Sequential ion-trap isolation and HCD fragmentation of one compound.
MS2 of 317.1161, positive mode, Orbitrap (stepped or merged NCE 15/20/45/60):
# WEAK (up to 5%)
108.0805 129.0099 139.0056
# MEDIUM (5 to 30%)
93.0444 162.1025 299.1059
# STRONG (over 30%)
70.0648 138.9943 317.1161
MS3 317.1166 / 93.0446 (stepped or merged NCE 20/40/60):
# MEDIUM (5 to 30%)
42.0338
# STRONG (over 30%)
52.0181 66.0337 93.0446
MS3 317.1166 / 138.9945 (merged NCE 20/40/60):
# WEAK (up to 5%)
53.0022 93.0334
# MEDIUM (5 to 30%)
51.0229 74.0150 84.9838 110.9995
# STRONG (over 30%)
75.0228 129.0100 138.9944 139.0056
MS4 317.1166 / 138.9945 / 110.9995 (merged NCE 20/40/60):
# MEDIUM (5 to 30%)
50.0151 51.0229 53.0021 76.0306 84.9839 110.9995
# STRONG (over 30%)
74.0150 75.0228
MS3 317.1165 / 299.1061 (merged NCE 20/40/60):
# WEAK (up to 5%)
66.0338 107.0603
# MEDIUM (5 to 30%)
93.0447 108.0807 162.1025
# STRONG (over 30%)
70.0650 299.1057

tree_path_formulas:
C16H18ClN4O+, minus C11H13ClN2O gives C5H5N2+
C16H18ClN4O+, minus C9H14N4 gives C7H4ClO+, minus CO gives C6H4Cl+
C16H18ClN4O+, minus H2O gives C16H16ClN4+
adduct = [M+H]+
formula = C16H17ClN4O
smiles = O=C(NCc1nccc(N2CCCC2)n1)c1cccc(Cl)c1
